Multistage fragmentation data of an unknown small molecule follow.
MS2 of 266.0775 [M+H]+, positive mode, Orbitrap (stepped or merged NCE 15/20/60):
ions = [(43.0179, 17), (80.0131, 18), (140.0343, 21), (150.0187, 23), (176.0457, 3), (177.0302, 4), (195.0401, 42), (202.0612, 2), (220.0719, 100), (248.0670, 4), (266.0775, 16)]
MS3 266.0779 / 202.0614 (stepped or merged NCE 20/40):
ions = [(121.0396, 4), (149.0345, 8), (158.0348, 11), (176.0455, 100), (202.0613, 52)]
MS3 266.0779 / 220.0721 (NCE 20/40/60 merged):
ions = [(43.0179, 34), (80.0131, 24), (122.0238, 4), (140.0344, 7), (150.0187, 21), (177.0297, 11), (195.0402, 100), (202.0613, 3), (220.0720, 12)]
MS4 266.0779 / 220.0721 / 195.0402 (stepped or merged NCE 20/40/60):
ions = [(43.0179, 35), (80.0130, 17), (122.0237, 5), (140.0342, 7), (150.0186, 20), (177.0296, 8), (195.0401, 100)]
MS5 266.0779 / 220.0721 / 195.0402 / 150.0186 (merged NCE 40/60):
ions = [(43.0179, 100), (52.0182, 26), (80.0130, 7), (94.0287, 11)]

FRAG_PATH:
C11H12N3O5+, minus CH4O3 gives C10H8N3O2+
C11H12N3O5+, minus CH2O2 gives C10H10N3O3+
1. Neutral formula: C11H11N3O5
2. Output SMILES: Cc1oc2nc[nH]c(=O)c2c1C(=O)NC(C)C(=O)O
